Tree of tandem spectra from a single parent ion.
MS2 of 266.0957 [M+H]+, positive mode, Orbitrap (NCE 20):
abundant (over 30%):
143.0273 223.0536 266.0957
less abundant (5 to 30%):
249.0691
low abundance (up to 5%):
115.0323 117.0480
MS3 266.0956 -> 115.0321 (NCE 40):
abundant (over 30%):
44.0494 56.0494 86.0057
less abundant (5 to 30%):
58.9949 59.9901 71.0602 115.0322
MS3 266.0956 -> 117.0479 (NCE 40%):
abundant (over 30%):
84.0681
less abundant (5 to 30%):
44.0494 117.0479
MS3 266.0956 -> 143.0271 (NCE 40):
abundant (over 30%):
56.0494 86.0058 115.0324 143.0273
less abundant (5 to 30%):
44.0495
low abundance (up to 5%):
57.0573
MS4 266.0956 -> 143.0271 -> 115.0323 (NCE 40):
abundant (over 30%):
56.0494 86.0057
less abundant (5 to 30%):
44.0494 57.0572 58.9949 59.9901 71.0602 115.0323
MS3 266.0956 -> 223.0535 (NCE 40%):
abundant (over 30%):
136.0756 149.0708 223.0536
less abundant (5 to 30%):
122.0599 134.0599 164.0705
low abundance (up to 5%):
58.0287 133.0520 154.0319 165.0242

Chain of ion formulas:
C12H16N3O2S+ -(C8H9NO2)-> C4H7N2S+
C12H16N3O2S+ -(C8H7NO2)-> C4H9N2S+
C12H16N3O2S+ -(C7H9NO)-> C5H7N2OS+ -(CO)-> C4H7N2S+
C12H16N3O2S+ -(C2H5N)-> C10H11N2O2S+
Proposed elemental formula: C12H15N3O2S
Molecular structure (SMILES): COc1ccc(NC(=O)CSC2=NCCN2)cc1
